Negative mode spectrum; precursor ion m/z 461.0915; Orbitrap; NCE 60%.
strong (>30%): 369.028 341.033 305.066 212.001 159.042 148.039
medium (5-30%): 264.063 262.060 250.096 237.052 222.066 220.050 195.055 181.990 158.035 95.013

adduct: [M-H]-
neutral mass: 462.0998
formula: C23H18N4O5S
precursor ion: C23H17N4O5S-
fragments: 158.035 C8H4N3O-
groups: lactam, aniline nitrogen, sulfonamide, benzene ring, pyrimidine
name: N-(3-benzyl-4-oxo-3,4-dihydroquinazolin-6-yl)-3-oxo-3,4-dihydro-2H-1,4-benzoxazine-6-sulfonamide
smiles: O=C1COc2ccc(S(=O)(=O)Nc3ccc4ncn(Cc5ccccc5)c(=O)c4c3)cc2N1
